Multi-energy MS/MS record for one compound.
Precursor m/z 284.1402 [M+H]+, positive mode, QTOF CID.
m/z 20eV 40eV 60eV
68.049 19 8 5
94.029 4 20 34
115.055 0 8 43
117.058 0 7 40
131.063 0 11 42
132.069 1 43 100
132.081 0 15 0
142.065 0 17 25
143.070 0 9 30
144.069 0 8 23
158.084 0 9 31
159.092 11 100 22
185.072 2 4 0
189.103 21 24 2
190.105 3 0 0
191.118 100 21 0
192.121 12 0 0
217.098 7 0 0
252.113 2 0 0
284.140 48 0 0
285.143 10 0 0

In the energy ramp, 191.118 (C11H15N2O+) starts as the base peak and 132.069 (C8H8N2+) ends as it.
Fragments	191.118 C11H15N2O+; 189.103 C11H13N2O+; 159.092 C10H11N2+; 158.084 C10H10N2+; 144.069 C9H8N2+; 142.065 C10H8N+; 132.081 C9H10N+; 132.069 C8H8N2+
Formula	C16H17N3O2
Smiles	c1ccc(C(=O)Nc2ccc3c(ccn3CCOC)c2)[nH]1
